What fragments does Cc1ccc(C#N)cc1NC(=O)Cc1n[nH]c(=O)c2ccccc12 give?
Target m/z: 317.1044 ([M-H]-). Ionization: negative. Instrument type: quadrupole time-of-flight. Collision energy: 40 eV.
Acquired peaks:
102.035 <0.33> "C7H4N-"
131.037 <0.02>
131.061 <0.04> "C8H7N2-"
132.045 <0.11> "C8H6NO-"
157.041 <0.03> "C9H5N2O-"
159.057 <1.00> "C9H7N2O-"
